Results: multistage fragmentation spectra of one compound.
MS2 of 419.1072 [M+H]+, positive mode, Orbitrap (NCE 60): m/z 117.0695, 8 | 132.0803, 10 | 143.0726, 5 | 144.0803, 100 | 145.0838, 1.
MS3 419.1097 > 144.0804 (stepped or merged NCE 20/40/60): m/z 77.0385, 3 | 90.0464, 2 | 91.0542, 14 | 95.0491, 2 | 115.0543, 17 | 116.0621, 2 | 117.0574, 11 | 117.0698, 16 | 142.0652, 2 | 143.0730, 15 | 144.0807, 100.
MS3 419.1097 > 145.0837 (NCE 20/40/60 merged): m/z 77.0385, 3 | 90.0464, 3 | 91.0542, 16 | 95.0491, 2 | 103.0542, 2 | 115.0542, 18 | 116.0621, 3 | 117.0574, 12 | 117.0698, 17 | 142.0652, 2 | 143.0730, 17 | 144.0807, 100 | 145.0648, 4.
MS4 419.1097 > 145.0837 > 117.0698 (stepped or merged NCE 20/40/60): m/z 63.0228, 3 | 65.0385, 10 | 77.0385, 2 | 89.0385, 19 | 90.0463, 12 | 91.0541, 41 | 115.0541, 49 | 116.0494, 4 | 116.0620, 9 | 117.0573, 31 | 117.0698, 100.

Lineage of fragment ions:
C20H23N2O4S2+ -(C10H13NO4S2)-> C10H10N+
Composition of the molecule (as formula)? C20H22N2O4S2. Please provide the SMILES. O=S1(=O)CC(NCCc2c[nH]c3ccccc23)C(S(=O)(=O)c2ccccc2)C1.
